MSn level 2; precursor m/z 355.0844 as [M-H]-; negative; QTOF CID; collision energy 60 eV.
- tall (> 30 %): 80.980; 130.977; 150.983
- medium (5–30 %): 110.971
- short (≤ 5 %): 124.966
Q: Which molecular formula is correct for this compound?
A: C15H15F3N4OS
Q: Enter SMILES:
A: O=C(NCC1CCCN1c1cccnn1)c1cscc1C(F)(F)F
